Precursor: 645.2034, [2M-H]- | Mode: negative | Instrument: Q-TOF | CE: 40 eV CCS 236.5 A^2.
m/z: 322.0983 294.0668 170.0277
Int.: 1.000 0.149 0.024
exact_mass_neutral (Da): 323.1052. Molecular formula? C13H17N5O3S. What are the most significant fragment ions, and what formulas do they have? 294.0668 C11H12N5O3S-. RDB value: 8. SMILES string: CCn1cnnc1CNC(=O)c1cccc(S(=O)(=O)NC)c1.
